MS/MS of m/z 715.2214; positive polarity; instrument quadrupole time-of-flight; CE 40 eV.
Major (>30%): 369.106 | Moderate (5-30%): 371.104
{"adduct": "[2M+Na]+", "formula": "C15H20F2N2O3S"}
